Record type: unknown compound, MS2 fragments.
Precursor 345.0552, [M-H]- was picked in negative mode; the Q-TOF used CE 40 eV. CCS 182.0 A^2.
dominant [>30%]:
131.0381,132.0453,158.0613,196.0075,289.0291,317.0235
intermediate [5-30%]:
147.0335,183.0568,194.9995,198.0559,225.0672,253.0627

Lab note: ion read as [M-H]-, so M = 345.0552 + 1.0073 = 346.0625 Da.
Mass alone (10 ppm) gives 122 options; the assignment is C16H14N2O5S, error +0.4 ppm, RDBE 11.
Main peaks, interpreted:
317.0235 C14H9N2O5S-, loss of ethylene (C2H4)
289.0291 C13H9N2O4S-, loss of C3H4O
196.0075 C8H6NO3S-, loss of C8H7NO2
194.9995 C8H5NO3S-, loss of C8H8NO2
132.0453 C8H6NO-, loss of C8H7NO4S
131.0381 C8H5NO-, loss of C8H8NO4S
Everything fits N-(2,3-dihydro-1,4-benzodioxin-6-yl)-2-oxo-2,3-dihydro-1H-indole-5-sulfonamide, C16H14N2O5S, SMILES O=C1Cc2cc(S(=O)(=O)Nc3ccc4c(c3)OCCO4)ccc2N1.
